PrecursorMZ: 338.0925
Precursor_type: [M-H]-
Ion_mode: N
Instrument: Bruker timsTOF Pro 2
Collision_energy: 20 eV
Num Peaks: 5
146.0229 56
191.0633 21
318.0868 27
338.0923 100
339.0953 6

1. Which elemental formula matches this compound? C16H13F4N3O
2. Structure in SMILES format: O=C(Nc1ccc2c(c1F)CCNC2)c1cccnc1C(F)(F)F
